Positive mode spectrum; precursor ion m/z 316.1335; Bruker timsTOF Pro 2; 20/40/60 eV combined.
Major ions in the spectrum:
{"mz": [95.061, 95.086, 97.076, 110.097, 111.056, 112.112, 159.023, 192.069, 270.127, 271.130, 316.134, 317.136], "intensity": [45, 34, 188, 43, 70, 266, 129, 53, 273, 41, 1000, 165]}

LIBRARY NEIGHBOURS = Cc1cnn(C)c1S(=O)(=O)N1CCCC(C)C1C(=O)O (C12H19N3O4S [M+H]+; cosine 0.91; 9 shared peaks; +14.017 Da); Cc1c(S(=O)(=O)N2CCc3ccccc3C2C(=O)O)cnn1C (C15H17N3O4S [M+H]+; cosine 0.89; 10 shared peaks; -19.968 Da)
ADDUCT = [M+H]+
FORMULA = C13H21N3O4S
PRECURSOR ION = C13H22N3O4S+
GROUPS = carboxylic acid; sulfonamide; pyrazole
SMILES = Cc1cnn(C)c1S(=O)(=O)N1CCCCCCC1C(=O)O
